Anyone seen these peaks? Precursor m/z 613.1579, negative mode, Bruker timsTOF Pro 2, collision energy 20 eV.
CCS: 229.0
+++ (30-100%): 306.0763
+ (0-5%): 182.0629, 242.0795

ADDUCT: [2M-H]-
FORMULA: C13H13F4NO3
FRAGMENTS: 306.0763 C13H12F4NO3-
SMILES: CC(C)C(NC(=O)c1cccc(C(F)(F)F)c1F)C(=O)O
NAME: (2S)-2-{[2-fluoro-3-(trifluoromethyl)phenyl]formamido}-3-methylbutanoic acid
